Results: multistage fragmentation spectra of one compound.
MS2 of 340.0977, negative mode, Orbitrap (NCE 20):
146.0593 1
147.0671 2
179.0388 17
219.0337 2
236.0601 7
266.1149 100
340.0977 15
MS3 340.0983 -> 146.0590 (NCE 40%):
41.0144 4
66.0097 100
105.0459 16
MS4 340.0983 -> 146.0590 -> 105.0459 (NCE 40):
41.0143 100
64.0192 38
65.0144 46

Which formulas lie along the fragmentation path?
C15H14N7OS- -(C8H8N3OS)-> C7H6N4- -(CHN2)-> C6H5N2-
Question: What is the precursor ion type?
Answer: [M-H]-
Question: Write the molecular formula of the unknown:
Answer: C15H15N7OS
Question: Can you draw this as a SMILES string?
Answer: Cc1cc(C)n2nc(SCC(=O)NN=Cc3cccnc3)nc2n1
